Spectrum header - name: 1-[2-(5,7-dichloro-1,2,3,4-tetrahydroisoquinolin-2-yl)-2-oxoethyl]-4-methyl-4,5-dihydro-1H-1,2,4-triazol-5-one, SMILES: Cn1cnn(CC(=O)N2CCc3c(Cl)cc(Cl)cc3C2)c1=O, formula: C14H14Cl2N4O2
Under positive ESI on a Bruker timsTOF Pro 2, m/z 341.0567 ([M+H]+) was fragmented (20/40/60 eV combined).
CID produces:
112.051 ... 100.0; 341.057 ... 54.3; 202.019 ... 16.5; 140.046 ... 16.1; 214.019 ... 6.7
Ion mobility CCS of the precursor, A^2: 177.7
